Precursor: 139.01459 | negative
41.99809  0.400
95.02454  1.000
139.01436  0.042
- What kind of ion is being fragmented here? [M-H]-
- Formula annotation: C5H4N2O3
- Exercise: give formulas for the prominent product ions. 95.02454 C4H3N2O-, 41.99809 CNO-
- Can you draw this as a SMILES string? O=C(O)c1cn[nH]c(=O)c1
- MS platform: Orbitrap ID-X
- Energy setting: 20% (normalized)
